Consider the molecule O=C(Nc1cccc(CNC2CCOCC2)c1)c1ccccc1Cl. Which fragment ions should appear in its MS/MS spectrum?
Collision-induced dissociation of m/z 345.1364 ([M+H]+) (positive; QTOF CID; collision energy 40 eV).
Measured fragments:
+++ (> 30 %): [132.045]
++ (5–30 %): [138.995 208.076 209.084 244.053]
+ (≤ 5 %): [104.050 165.072 166.077 180.081 181.088 190.067]
Ion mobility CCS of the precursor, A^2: 188.0
